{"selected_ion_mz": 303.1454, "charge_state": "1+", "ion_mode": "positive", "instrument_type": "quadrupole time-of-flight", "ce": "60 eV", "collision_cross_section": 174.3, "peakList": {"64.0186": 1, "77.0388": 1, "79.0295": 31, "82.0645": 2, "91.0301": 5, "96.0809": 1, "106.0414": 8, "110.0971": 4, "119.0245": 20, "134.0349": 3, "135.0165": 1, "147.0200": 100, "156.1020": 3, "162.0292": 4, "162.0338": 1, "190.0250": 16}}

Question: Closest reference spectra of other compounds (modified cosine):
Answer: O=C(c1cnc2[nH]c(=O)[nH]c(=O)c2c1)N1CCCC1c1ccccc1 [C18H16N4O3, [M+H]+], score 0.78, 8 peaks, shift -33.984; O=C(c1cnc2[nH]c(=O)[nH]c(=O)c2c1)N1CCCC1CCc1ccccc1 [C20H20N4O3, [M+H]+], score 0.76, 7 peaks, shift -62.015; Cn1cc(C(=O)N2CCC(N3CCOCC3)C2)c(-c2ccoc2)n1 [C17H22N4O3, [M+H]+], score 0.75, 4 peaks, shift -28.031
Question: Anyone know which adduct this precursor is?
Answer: [M+H]+
Question: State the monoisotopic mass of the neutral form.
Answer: 302.1379
Question: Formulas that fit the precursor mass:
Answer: C15H18N4O3 (+0.8 ppm), C14H23ClN2O3 (-5.3 ppm), C15H21ClF2N2 (+6.6 ppm), C15H23FO3S (+9.7 ppm); 34 CHNOPSFCl formulas within 10 ppm
Question: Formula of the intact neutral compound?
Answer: C15H18N4O3
Question: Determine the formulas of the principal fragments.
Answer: 190.0250 C8H4N3O3+; 162.0292 C7H4N3O2+; 147.0200 C7H3N2O2+; 134.0349 C6H4N3O+; 110.0971 C7H12N+
Question: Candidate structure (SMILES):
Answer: CC1(C)CN(C(=O)c2cnc3[nH]c(=O)[nH]c(=O)c3c2)C1(C)C
